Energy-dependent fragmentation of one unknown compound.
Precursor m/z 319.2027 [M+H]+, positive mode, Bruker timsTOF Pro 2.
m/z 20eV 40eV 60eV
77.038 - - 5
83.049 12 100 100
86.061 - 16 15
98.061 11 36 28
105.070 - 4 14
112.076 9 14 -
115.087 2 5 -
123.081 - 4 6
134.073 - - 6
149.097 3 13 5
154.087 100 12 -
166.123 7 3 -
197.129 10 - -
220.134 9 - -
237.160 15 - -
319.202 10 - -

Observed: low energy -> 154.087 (C8H12NO2+) base peak; high energy -> 83.049 (C5H7O+) base peak.
1. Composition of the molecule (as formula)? C18H26N2O3
2. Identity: N-[2-(3,5-dimethylphenoxy)ethyl]-3-[(2-methylcyclopropyl)formamido]propanamide
3. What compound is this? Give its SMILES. Cc1cc(C)cc(OCCNC(=O)CCNC(=O)C2CC2C)c1
